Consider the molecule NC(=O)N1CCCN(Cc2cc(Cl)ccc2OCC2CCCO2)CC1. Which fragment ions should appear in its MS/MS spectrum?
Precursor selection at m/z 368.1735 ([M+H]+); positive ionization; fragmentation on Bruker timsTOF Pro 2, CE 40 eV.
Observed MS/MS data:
{"data": [[117.0708, 11], [141.0115, 14], [146.0735, 68], [153.0474, 23], [155.0269, 36], [179.0265, 16], [181.0424, 100], [325.1686, 22]]}
